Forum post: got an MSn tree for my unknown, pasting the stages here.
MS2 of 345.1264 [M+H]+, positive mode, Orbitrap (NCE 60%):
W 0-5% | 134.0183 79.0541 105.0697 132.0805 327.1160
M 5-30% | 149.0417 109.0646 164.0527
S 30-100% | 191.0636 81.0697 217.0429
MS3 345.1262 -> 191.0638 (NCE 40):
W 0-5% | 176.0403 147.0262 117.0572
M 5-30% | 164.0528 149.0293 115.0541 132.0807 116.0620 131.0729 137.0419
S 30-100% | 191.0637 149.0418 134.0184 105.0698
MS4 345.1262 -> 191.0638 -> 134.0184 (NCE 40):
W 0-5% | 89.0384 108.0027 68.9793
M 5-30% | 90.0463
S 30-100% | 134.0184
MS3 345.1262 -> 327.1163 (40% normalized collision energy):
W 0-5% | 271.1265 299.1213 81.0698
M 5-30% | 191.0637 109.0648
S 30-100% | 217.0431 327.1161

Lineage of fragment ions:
C18H21N2O3S+ -(C8H10O3)-> C10H11N2S+
C18H21N2O3S+ -(H2O)-> C18H19N2O2S+
Question: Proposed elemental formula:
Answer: C18H20N2O3S
Question: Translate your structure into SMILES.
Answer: Cc1ccc(-c2csc(NC(=O)C3CCCCC3C(=O)O)n2)cc1
